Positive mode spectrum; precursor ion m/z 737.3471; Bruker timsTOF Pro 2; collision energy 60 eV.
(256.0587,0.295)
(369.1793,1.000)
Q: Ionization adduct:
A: [2M+H]+
Q: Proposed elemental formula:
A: C19H23F3N2O2
